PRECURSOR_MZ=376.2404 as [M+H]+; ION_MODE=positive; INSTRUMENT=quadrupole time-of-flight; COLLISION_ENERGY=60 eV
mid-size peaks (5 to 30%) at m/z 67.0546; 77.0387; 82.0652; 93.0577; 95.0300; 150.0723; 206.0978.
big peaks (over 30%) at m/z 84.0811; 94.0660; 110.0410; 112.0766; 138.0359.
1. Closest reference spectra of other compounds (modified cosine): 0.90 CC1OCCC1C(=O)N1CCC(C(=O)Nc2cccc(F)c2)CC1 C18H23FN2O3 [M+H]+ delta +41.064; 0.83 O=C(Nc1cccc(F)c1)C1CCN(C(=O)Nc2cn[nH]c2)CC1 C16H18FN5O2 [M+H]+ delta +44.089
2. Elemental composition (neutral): C21H30FN3O2
3. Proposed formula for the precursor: C21H31FN3O2+
4. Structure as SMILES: C1CC(C)CCC1CNC(=O)N1CCC(C(=O)Nc2cccc(F)c2)CC1
